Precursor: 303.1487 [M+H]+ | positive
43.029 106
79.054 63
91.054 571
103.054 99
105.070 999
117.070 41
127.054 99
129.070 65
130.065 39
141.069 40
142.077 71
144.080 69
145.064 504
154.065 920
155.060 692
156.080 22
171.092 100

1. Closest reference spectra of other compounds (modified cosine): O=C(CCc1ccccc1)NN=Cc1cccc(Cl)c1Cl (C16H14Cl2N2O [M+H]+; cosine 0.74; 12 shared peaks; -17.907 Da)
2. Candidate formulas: C20H18N2O (-1.6 ppm), C15H18F4N2 (+2.7 ppm), C14H23ClF4 (-3.4 ppm); 15 CHNOPSFCl formulas within 5 ppm
3. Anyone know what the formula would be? C20H18N2O
4. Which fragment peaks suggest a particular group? 91.054 = benzyl/tropylium
5. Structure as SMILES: O=C(CCc1ccccc1)NN=Cc1cccc2ccccc12
6. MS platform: Orbitrap ID-X
7. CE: NCE 60
